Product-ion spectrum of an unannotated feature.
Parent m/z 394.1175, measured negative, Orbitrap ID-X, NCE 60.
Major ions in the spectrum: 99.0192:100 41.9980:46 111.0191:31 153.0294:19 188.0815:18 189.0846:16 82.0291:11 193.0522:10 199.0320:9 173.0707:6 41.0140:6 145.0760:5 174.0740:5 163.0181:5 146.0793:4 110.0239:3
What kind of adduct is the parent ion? [M-H]-. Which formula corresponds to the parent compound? C18H22ClN3O5. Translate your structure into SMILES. COC(=O)CCC(NC(=O)NCCc1c[nH]c2ccc(Cl)cc12)C(=O)OC.
